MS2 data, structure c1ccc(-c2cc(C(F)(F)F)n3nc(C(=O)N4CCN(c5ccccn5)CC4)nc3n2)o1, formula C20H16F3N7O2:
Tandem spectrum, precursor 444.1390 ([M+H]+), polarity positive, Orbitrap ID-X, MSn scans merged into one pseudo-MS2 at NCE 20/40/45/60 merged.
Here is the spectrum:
strong (>30%): 121.076 [C7H9N2+] 280.044 [C11H5F3N5O+] 299.039 [C14H5F2N4O2+] 324.070 [C13H9F3N5O2+] 444.139 [C20H17F3N7O2+]
medium (5-30%): 45.033 51.023 [C4H3+] 78.034 [C5H4N+] 96.044 [C5H6NO+] 147.091 [C9H11N2+] 148.087 [C8H10N3+] 173.032 190.097 [C10H12N3O+] 201.027 401.097 [C18H12F3N6O2+] 426.130 [C20H15F3N7O+]
